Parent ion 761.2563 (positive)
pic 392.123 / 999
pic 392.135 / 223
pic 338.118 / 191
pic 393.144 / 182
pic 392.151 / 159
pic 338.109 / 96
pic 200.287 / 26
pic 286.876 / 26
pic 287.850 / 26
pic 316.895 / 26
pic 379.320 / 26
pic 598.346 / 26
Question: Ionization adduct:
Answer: [2M+Na]+
Question: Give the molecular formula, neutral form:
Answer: C19H19N3O5
Question: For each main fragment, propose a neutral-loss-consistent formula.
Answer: 392.123 C19H19N3NaO5+
Question: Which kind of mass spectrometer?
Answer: Bruker timsTOF Pro 2
Question: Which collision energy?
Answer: 60 eV
Question: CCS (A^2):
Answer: 265.6
